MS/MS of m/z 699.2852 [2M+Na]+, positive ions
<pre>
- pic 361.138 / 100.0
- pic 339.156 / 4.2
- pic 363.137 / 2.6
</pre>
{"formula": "C14H24F2N2O3S", "instrument": "Bruker timsTOF Pro 2", "collision_energy": "20/40/60 eV combined", "ccs": "249.4"}
